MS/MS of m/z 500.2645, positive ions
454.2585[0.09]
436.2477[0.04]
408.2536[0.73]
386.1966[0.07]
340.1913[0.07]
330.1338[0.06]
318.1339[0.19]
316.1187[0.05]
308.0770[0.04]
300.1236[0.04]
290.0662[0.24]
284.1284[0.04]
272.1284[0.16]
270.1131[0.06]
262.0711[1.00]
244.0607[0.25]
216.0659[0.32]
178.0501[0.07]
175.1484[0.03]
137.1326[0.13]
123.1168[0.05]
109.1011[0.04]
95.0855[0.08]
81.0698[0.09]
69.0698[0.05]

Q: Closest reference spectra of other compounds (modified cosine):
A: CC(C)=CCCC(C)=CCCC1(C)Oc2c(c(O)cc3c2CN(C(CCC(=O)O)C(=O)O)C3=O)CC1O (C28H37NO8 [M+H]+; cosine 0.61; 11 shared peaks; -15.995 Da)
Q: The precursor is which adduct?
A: [M+H]+
Q: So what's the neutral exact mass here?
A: 499.2570
Q: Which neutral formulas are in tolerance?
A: C28H37NO7 (+0.4 ppm), C19H34ClF4N9 (+2.1 ppm), C17H36F2N9O4P (-4.7 ppm); 80 CHNOPSFCl formulas within 5 ppm
Q: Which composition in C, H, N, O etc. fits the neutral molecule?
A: C28H37NO7
Q: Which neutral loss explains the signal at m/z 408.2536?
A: C2H4O4
Q: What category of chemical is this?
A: Carboxylic acids and derivatives / Amino acids, peptides, and analogues
Q: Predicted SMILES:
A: C1c2c(cc(O)c(CC=C(C)CCC=C(C)CCC=C(C)C)c2O)C(=O)N1C(CCC(=O)O)C(=O)O
Q: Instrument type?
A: Orbitrap ID-X
Q: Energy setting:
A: 30% (normalized)
